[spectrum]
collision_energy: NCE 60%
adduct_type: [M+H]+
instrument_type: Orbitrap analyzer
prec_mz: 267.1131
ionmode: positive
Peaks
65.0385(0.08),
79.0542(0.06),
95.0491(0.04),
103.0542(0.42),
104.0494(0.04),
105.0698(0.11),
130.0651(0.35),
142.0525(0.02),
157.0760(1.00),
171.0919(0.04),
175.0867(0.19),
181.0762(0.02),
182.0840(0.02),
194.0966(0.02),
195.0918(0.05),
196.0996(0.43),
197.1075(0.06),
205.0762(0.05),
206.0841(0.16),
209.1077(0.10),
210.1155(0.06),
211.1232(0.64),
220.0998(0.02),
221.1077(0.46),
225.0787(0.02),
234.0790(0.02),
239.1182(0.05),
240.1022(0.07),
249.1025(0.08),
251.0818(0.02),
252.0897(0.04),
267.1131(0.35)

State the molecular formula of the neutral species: C16H14N2O2. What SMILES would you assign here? Cc1cc2ncc(-c3ccc(O)c(O)c3)nc2cc1C. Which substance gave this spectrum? Tyrphostin AG1433.
